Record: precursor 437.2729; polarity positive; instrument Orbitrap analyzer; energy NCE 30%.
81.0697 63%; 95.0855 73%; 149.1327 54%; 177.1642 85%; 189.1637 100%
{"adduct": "[M+H-2H2O]+", "formula": "C25H44O6S", "fragments": "189.1637 C14H21+; 177.1642 C13H21+; 149.1327 C11H17+; 95.0855 C7H11+; 81.0697 C6H9+", "smiles": "OC1C(CC)C2CC(O)CCC2(C)C2CCC3(C)C(C(C)CCOS(=O)(=O)O)CCC3C12"}
